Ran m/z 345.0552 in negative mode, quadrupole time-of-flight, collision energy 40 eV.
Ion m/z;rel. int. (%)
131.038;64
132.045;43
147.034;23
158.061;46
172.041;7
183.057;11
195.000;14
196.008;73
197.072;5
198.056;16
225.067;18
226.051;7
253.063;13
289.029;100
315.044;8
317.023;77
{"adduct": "[M-H]-", "neutral_mass": "346.0623", "precursor_ion": "C16H13N2O5S-", "fragments": "317.023 C14H9N2O5S-; 289.029 C13H9N2O4S-; 196.008 C8H6NO3S-", "neutral_losses": "C2H4 (ethylene) to 317.023", "formula": "C16H14N2O5S", "rdbe": "11", "groups": "lactam; aniline nitrogen; sulfonamide; benzene ring", "smiles": "O=C1Cc2cc(S(=O)(=O)Nc3ccc4c(c3)OCCO4)ccc2N1"}
